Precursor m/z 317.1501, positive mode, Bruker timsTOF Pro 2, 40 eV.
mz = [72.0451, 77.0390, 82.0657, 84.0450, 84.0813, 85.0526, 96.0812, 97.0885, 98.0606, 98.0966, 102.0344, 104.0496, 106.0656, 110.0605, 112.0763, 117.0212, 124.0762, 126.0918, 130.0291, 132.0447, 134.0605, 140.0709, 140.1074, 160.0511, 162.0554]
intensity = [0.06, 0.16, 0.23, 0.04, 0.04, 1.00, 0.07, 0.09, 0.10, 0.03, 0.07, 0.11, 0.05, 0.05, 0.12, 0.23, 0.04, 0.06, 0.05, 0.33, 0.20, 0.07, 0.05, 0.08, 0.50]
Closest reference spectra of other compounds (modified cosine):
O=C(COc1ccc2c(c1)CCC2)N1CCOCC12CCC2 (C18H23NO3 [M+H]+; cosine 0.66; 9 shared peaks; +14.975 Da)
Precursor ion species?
[M+H]+
Formula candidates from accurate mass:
C17H20N2O4 (+1.6 ppm), C10H17F5N6 (-2.1 ppm), C14H27ClF2OS (-3.5 ppm), C8H19F3N8S (+7.2 ppm), C14H24N2O4S (-9.0 ppm); 46 CHNOPSFCl formulas within 10 ppm
Neutral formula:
C17H20N2O4
Parent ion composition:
C17H21N2O4+
Key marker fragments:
77.0390 = phenyl
Tentative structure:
COc1cc(OCC(=O)N2CCOCC2C2CC2)ccc1C#N
